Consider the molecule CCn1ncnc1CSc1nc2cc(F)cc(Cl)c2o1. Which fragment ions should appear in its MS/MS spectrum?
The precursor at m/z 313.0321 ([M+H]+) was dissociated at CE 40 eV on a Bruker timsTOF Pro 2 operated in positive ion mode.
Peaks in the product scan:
- HIGH [over 30%]: 82.0404, 110.0715, 114.0123, 142.0436, 171.9963
- MID [5 to 30%]: 96.0558, 108.0561, 197.0044, 211.0072, 238.0184, 252.0211, 265.0294, 279.0451, 280.0523
- LOW [up to 5%]: 70.0408, 209.9998
